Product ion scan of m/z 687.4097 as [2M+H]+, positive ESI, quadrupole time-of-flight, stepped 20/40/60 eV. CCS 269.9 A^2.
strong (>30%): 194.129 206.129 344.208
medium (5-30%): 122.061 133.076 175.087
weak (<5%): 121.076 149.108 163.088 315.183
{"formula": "C18H25N5O2", "name": "2-ethyl-N-{[(2S,3R)-1-methyl-2-(1-methyl-1H-pyrazol-4-yl)-6-oxopiperidin-3-yl]methyl}-1H-pyrrole-3-carboxamide", "smiles": "CCc1[nH]ccc1C(=O)NCC1CCC(=O)N(C)C1c1cnn(C)c1"}
